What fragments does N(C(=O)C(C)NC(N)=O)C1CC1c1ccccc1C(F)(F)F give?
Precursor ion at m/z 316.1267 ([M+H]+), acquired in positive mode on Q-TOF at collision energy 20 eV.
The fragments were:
- high (>30%): 202.085; 273.121
- mid (5-30%): 87.056
